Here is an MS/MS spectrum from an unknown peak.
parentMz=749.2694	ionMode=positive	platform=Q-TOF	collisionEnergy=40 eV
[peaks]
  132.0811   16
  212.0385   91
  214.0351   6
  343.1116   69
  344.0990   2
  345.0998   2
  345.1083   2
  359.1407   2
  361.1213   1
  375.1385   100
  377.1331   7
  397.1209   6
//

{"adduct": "[2M+H]+", "formula": "C19H22N2O4S", "smiles": "COC1Cc2ccccc2N(C(=O)c2cccc(S(=O)(=O)N(C)C)c2)C1"}
